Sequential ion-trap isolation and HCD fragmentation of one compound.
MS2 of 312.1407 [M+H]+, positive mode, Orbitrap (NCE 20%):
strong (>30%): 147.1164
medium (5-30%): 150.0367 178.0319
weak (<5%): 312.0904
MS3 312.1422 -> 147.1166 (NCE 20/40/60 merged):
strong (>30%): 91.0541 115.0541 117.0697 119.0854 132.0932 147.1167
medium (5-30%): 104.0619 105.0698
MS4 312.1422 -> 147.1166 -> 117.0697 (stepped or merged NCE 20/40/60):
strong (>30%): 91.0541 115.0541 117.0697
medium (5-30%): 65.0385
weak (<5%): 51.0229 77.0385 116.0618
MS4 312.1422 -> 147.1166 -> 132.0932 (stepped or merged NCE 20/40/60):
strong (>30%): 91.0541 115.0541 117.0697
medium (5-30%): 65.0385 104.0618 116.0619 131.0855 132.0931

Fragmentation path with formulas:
C19H22NOS+ -(C8H7NOS)-> C11H15+ -(C2H6)-> C9H9+
C19H22NOS+ -(C8H7NOS)-> C11H15+ -(CH3)-> C10H12+
Question: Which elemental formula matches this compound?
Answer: C19H21NOS
Question: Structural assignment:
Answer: CC(C)(C)c1ccc(CN2C(=O)CSc3ccccc32)cc1
